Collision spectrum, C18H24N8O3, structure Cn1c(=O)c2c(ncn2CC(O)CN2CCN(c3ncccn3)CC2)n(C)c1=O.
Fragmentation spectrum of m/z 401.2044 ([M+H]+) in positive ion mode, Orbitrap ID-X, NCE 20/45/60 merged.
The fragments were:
#M/Z | abundance | Annotation
401.2042 | 999 | C18H25N8O3+
237.0983 | 67 | C10H13N4O3+
221.1398 | 184 | C11H17N4O+
219.0878 | 68 | C10H11N4O2+
203.1292 | 61 | C11H15N4+
198.0872 | 37 | 
177.1135 | 51 | C9H13N4+
162.0659 | 43 | C8H8N3O+
152.0815 | 41 | 
150.1024 | 92 | C8H12N3+
148.0866 | 269 | C8H10N3+
134.0710 | 35 | C7H8N3+
122.0710 | 670 | C6H8N3+
100.0754 | 222 | C5H10NO+
84.0440 | 68 | C4H6NO+
82.0648 | 37 | C5H8N+
